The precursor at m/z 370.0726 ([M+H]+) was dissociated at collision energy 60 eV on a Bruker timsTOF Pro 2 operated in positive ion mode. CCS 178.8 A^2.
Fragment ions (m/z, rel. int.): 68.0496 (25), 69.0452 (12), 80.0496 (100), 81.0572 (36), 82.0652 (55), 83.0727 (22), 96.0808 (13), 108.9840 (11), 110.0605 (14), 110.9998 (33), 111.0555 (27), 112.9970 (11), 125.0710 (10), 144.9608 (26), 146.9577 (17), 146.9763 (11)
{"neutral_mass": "369.0647", "candidate_formulas": "C20H16FNOS2 (-1.1 ppm), C19H12FNO6 (+1.2 ppm), C16H17Cl2N3O3 (+1.7 ppm), C13H16N5O4PS (-2.0 ppm), C15H14ClF2N5S (+7.2 ppm); 142 CHNOPSFCl formulas within 10 ppm", "formula": "C16H17Cl2N3O3", "fragments": "111.0555 C5H7N2O+; 110.9998 C6H4Cl+; 82.0652 C5H8N+; 81.0572 C5H7N+; 80.0496 C5H6N+", "groups": "amide, benzene ring, piperidine, aryl chloride", "smiles": "Cc1noc(C2CCCN(C(=O)COc3ccc(Cl)cc3Cl)C2)n1"}
